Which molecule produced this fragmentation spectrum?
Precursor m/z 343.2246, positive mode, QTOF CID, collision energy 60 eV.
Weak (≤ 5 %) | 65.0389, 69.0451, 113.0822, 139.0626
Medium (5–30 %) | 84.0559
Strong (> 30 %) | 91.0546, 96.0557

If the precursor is [M+H]+, then M = 343.2246 - 1.0073 = 342.2173 Da.
Of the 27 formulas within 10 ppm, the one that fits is C18H26N6O (+1.5 ppm, RDBE 9).
Fragment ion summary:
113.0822 C4H9N4+, loss of C14H18N2O
96.0557 C4H6N3+, loss of C14H21N3O
91.0546 C7H7+, loss of C11H20N6O; benzyl/tropylium
84.0559 C3H6N3+, loss of C15H21N3O
Bond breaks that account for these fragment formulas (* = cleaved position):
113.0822 *NCc1ncnn1C
96.0557 *Cc1ncnn1C
91.0546 *Cc1ccccc1
84.0559 *c1ncnn1C
Conclusion: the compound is CC1CN(Cc2ccccc2)CCC1NC(=O)NCc1ncnn1C, formula C18H26N6O.
